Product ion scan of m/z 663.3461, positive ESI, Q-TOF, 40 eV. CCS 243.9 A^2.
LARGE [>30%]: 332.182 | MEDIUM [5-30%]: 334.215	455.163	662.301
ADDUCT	[2M+H]+
NEUTRAL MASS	331.1696
FORMULA	C18H22FN3O2
